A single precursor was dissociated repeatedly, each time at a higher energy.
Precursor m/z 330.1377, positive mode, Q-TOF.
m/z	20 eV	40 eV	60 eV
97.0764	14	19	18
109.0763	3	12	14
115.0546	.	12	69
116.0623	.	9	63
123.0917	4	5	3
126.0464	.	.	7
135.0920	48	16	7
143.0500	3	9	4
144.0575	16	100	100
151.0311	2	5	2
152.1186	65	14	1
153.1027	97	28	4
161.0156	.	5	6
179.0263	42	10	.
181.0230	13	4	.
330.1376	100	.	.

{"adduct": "[M+H]+", "fragments": "179.0263 C10H8ClO+; 152.1186 C8H14N3+; 135.0920 C8H11N2+; 116.0623 C9H8+; 115.0546 C9H7+; 109.0763 C6H9N2+; 97.0764 C5H9N2+", "formula": "C18H20ClN3O", "smiles": "Cc1cc(C)n(C2CN(C(=O)C3CC3c3ccc(Cl)cc3)C2)n1"}
